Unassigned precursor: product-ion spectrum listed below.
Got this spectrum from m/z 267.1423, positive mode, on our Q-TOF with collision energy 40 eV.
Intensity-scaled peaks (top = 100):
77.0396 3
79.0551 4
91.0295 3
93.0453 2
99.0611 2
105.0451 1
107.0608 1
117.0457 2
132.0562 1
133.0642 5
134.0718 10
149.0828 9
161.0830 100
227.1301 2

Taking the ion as [M+H]+, the neutral mass is 267.1423 - 1.0073 = 266.1350 Da.
formula_candidates=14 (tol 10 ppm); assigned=C13H16F2N4; error=+2.7 ppm; rdbe=7
So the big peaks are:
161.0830 C8H9N4+, loss of C5H8F2
149.0828 C7H9N4+, loss of C6H8F2
134.0718 C7H8N3+, loss of C6H9F2N
133.0642 C7H7N3+, loss of C6H10F2N
79.0551 C6H7+, loss of C7H10F2N4
Bond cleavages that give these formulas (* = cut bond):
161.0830 *CNc1nnc(C)c(C)c1C#N
149.0828 *Nc1nnc(C)c(C)c1C#N
134.0718 *c1nnc(C)c(C)c1C#N
133.0642 *c1nnc(C)c(C)c1C#N
Best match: Cc1nnc(NCC2CCCC2(F)F)c(C#N)c1C [C13H16F2N4]
